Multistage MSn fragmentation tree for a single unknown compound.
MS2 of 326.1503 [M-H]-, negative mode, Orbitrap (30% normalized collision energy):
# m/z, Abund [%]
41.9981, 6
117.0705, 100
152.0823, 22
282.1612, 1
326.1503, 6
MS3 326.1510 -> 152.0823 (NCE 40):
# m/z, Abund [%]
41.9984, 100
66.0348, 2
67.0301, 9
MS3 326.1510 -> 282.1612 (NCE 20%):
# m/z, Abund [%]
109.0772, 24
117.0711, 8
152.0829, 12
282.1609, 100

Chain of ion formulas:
C18H20N3O3- -(C11H10O2)-> C7H10N3O-
C18H20N3O3- -(CO2)-> C17H20N3O-
formula	C18H21N3O3
smiles	CC(C)n1ccc(C(=O)N2CC(C(=O)O)C(c3ccccc3)C2)n1
